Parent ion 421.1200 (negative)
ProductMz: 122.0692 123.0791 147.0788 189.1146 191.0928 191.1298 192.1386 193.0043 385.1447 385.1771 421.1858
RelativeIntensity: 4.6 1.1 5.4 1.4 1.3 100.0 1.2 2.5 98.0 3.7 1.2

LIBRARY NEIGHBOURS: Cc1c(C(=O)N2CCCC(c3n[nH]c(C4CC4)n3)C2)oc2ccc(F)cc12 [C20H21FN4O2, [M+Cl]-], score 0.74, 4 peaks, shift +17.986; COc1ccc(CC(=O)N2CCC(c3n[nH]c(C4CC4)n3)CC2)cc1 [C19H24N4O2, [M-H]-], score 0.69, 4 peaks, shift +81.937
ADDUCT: [M+Cl]-
NEUTRAL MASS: 386.1510
FORMULA: C20H23ClN4O2
GROUPS: amide, benzene ring, piperidine, aryl chloride
SMILES: O=C(Cc1cc(Cl)cc2c1OCC2)N1CCCC(c2n[nH]c(C3CC3)n2)C1
INSTRUMENT: Bruker timsTOF Pro 2
COLLISION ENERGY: stepped 20/40/60 eV
CCS: 285.8
